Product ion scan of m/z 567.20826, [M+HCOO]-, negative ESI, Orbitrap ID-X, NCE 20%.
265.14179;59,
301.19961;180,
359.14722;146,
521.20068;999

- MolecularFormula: C26H34O11
- What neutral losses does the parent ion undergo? CH2O2 (formic acid from the adduct) to 521.20068
- What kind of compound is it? Lignans, neolignans and related compounds > Lignan glycosides
- What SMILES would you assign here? COc1cc(C2c3cc(O)c(OC)cc3CC(COC3OC(CO)C(O)C(O)C3O)C2CO)ccc1O
